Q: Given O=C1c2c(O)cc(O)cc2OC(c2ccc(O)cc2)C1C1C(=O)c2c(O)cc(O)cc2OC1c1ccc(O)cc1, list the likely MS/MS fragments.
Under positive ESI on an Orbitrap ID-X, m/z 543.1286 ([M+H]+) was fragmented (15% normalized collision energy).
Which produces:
Intense:
153.0181
Moderate:
417.0992
Faint:
199.0755; 231.0658; 543.1328; 391.1204
